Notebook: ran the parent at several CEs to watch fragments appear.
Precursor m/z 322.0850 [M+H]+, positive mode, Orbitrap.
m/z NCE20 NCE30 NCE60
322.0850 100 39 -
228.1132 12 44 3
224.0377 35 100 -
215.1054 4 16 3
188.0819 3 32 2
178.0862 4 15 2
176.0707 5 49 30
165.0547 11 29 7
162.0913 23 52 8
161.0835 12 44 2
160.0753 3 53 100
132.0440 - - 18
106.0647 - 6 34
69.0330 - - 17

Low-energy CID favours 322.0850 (C14H16N3O4S+), whereas high-energy CID favours 160.0753 (C10H10NO+).
Q: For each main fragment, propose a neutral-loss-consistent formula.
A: 224.0377 C10H10NO3S+, 162.0913 C10H12NO+, 161.0835 C10H11NO+, 160.0753 C10H10NO+, 132.0440 C8H6NO+, 106.0647 C7H8N+, 69.0330 C4H5O+
Q: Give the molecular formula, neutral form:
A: C14H15N3O4S
Q: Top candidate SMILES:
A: Cc1cc(NS(=O)(=O)c2ccc(N3CCCC3=O)cc2)no1
